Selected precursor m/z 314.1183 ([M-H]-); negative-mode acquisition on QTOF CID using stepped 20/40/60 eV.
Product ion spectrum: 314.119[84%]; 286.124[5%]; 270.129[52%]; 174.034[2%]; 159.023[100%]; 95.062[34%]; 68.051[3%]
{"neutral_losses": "CO (carbon monoxide) to 286.124, CO2 (carbon dioxide) to 270.129", "formula": "C13H21N3O4S", "smiles": "Cc1cnn(C)c1S(=O)(=O)N1CCCCCCC1C(=O)O"}
